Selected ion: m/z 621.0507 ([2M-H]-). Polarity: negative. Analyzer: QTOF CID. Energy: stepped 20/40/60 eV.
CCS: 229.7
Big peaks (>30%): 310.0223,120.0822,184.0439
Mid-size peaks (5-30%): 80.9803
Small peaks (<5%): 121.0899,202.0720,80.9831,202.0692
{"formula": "C13H13NO4S2", "smiles": "Cc1cccc(N(C)S(=O)(=O)c2cc(C(=O)O)cs2)c1", "name": "5-[methyl(3-methylphenyl)sulfamoyl]thiophene-3-carboxylic acid"}
